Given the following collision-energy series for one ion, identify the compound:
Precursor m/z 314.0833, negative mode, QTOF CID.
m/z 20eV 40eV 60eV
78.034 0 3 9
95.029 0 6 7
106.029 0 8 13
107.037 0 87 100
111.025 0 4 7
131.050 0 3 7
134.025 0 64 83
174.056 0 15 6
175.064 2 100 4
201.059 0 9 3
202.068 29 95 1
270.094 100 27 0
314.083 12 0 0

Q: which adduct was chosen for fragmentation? [M-H]-. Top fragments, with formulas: 270.094 C16H13FNO2-, 202.068 C12H9FNO-, 175.064 C10H9NO2-, 174.056 C10H8NO2-, 134.025 C7H4NO2-, 106.029 C6H4NO-. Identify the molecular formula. C17H14FNO4. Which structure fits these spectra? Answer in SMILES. O=C(O)C1(C(=O)Nc2ccc(Oc3cccc(F)c3)cc2)CC1.
